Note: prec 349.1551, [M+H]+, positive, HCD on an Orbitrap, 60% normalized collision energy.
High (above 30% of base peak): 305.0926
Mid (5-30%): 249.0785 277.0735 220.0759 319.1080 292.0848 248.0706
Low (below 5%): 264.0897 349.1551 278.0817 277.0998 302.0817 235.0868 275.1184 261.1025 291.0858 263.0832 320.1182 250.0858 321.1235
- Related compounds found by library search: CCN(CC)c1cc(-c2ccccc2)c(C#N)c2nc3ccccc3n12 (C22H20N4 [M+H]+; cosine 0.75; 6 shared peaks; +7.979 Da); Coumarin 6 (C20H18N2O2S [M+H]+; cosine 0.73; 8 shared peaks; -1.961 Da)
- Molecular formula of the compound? C21H20N2O3
- Which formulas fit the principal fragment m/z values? 319.1080 C19H15N2O3+; 305.0926 C18H13N2O3+; 277.0735 C17H11NO3+; 249.0785 C16H11NO2+; 220.0759 C15H10NO+
- Structure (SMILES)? n1c(-c2cc3cc(C)c(N(CC)CC)cc3oc2=O)oc2ccccc12
- Library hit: EMI56
